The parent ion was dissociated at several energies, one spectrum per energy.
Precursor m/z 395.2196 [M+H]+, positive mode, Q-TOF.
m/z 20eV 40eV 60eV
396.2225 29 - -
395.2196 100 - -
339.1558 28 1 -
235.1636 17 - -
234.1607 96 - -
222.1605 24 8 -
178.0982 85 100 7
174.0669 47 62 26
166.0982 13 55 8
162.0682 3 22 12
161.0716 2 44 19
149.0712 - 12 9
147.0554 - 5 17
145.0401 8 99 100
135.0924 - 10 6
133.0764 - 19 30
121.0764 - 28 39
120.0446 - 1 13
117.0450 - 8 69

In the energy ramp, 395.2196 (C21H27N6O2+) starts as the base peak and 145.0401 (C8H5N2O+) ends as it.
Determine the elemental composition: C21H26N6O2. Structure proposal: Cn1cc(C2C(CNC(=O)c3ccn4cncc4c3)CC(=O)N2C(C)(C)C)cn1.
